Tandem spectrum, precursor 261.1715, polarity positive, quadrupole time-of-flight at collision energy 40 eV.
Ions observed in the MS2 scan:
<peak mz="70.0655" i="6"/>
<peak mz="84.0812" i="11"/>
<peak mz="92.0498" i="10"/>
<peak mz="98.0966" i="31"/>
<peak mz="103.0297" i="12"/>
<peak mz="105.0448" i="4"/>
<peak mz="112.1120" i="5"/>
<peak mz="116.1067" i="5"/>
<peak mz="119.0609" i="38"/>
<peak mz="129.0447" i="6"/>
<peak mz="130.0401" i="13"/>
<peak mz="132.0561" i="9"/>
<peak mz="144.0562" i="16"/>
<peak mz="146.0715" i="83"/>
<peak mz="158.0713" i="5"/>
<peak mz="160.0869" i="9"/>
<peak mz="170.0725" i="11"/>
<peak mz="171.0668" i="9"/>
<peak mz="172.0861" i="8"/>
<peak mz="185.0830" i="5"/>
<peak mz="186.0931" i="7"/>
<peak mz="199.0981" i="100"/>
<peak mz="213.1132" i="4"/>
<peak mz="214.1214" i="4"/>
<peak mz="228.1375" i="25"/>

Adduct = [M+H]+
Candidate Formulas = C14H20N4O (+2.0 ppm), C11H21FN4O2 (-2.4 ppm), C12H25N2O2P (-4.4 ppm), C13H25ClN2O (-5.1 ppm), C7H17FN10 (+7.9 ppm); 8 CHNOPSFCl formulas within 10 ppm
Formula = C14H20N4O
Rdbe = 7
Smiles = CC(O)CN1CCN(c2ccc(C#N)nc2)C(C)C1
